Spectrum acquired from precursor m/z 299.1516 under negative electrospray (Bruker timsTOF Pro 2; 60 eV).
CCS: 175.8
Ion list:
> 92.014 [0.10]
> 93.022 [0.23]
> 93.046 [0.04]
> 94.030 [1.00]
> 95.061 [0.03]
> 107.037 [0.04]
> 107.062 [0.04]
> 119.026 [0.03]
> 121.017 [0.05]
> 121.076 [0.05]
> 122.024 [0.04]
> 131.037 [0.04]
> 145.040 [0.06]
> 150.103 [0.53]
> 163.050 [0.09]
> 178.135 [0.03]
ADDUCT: [M-H]-
FORMULA: C16H20N4O2
SMILES: CCn1cc(C2CCN(C(=O)c3cccnc3O)CC2)cn1
NAME: 3-[4-(1-ethyl-1H-pyrazol-4-yl)piperidine-1-carbonyl]pyridin-2-ol
